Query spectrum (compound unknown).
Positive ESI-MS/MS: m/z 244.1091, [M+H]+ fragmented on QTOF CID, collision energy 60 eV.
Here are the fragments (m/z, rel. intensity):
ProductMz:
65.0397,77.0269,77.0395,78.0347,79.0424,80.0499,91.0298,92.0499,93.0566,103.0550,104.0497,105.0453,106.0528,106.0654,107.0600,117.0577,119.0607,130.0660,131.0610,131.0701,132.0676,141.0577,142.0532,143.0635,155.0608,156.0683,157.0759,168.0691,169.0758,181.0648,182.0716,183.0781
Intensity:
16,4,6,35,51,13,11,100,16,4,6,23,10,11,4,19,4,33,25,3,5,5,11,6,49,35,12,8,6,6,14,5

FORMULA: C13H13N3O2
SMILES: CN(Cc1ccccn1)c1cccc(C(=O)O)n1
